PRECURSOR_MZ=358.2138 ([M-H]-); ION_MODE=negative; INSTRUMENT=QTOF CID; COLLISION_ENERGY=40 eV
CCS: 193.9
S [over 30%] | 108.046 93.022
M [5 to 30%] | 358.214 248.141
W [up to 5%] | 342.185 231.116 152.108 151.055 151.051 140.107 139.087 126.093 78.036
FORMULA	C20H29N3O3
FRAGMENTS	248.141 C13H18N3O2-; 151.051 C7H7N2O2-; 108.046 C6H6NO-; 93.022 C5H3NO-
SMILES	CCC1(C)CC1C(=O)N1CC(NC(=O)c2cncc(OC)c2)CCC1C
NAME	N-[1-(2-ethyl-2-methylcyclopropanecarbonyl)-6-methylpiperidin-3-yl]-5-methoxypyridine-3-carboxamide
